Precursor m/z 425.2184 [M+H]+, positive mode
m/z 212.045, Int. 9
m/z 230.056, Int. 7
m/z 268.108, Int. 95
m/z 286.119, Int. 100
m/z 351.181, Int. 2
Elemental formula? C23H28N4O4
Interpreted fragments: 268.108 C15H14N3O2+, 212.045 C11H6N3O2+
Which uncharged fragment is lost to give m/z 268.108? C8H15NO2
Can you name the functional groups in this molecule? ester; amide; benzene ring; piperidine; pyrazole
SMILES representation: CCOC(=O)C1CCCN(C(=O)c2cc3c(=O)n(CC(C)C)c4ccccc4n3n2)C1
Substance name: ETHYL 1-[5-(2-METHYLPROPYL)-4-OXO-4H,5H-PYRAZOLO[1,5-A]QUINOXALINE-2-CARBONYL]PIPERIDINE-3-CARBOXYLATE
Instrument: Orbitrap ID-X
CE: 45% (normalized)
